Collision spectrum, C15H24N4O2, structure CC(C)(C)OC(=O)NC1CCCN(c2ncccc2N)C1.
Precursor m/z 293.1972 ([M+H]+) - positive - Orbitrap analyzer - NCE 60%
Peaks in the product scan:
peak	m/z	RelativeIntensity [%]
1	176.1181	100
2	122.0709	33
3	148.0866	24
4	57.0695	5
5	134.0710	5
6	147.0788	4
7	133.0632	2
